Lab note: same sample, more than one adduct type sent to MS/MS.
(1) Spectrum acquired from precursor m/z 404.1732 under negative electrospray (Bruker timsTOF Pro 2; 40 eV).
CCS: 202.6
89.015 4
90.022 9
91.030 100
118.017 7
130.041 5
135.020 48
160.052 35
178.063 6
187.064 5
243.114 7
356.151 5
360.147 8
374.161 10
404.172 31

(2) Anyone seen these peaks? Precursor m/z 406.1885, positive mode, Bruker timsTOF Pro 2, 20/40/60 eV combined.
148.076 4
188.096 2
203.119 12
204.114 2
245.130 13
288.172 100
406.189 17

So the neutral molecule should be 405.1805 from 404.1732 as [M-H]-; 405.1812 from 406.1885 as [M+H]+.
Q: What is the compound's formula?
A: C22H23N5O3
Q: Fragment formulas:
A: from the [M-H]- precursor, 374.161 C21H20N5O2-, 360.147 C20H18N5O2-, 160.052 C8H6N3O-, 91.030 C5H3N2-, 90.022 C5H2N2-
Q: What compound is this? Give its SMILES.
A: c1(C)nn(-c2cccc(OC)c2)c(C)c1C1COCCN1C(=O)c1ccc(C#N)[nH]1
